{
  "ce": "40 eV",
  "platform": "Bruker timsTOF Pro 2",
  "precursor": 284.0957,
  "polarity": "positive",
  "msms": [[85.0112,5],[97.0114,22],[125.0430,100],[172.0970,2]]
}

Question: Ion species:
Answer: [M+H]+
Question: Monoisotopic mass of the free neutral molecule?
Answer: 283.0878
Question: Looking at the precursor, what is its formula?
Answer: C13H18NO4S+
Question: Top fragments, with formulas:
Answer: 125.0430 C7H9S+, 85.0112 C4H5S+
Question: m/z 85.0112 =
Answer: C4H5S+
Question: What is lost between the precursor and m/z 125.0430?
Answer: C6H9NO4
Question: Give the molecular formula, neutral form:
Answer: C13H17NO4S
Question: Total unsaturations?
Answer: 6
Question: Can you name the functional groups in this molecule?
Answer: carboxylic acid, amide, morpholine, thiophene
Question: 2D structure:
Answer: CC(C)(C(=O)N1CCOC(C(=O)O)C1)c1cccs1
Question: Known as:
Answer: 4-[2-methyl-2-(thiophen-2-yl)propanoyl]morpholine-2-carboxylic acid
